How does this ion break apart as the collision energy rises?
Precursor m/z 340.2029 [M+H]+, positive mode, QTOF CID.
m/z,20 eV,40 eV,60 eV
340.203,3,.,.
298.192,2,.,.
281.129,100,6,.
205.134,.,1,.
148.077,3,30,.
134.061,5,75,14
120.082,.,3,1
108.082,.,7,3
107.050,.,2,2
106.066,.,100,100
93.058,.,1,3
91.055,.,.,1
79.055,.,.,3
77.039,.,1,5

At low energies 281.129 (C17H17N2O2+) dominates the spectrum; 106.066 (C7H8N+) does so at high energies.
fragments: 281.129 C17H17N2O2+, 148.077 C9H10NO+, 134.061 C8H8NO+, 106.066 C7H8N+
formula: C20H25N3O2
smiles: CC(=O)Nc1ccc(CNc2ccc(C(=O)NC(C)C)c(C)c2)cc1
